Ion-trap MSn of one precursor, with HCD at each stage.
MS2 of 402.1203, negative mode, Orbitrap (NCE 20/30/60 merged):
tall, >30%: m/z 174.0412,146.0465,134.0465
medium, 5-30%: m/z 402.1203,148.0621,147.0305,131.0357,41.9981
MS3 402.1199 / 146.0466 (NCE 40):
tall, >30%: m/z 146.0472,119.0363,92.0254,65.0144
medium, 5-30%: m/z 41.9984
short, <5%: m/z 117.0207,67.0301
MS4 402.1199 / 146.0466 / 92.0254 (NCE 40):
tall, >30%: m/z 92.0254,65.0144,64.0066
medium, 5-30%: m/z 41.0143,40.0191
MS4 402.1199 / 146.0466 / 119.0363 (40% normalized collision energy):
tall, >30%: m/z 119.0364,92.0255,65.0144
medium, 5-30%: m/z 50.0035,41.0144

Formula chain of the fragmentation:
C21H16N5O4-, minus C15H12O4 gives C6H4N5-, minus C2H2N2 gives C4H2N3-
C21H16N5O4-, minus C15H12O4 gives C6H4N5-, minus CHN gives C5H3N4-
adduct	[M-H]-
formula	C21H17N5O4
smiles	O=C(O)Cn1cnc2c(NC(=O)OC(c3ccccc3)c3ccccc3)ncnc21
